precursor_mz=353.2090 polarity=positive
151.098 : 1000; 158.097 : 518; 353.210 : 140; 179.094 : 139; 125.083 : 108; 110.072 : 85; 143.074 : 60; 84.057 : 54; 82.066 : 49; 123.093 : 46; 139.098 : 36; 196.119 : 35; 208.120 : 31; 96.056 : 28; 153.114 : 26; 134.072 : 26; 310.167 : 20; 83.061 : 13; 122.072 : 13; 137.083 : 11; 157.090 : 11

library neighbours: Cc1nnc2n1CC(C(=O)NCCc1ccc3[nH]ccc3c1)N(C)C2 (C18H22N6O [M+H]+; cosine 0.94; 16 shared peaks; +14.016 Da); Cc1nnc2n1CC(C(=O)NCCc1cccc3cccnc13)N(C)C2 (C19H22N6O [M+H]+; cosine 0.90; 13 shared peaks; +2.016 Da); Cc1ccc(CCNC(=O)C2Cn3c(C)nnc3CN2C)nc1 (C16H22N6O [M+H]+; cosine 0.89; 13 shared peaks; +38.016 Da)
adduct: [M+H]+
formula: C19H24N6O
groups: amide, tertiary amine, benzene ring, indole
smiles: Cc1cccc2[nH]cc(CCNC(=O)C3Cn4c(C)nnc4CN3C)c12
instrument: Bruker timsTOF Pro 2
collision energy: 40 eV
ccs: 173.2
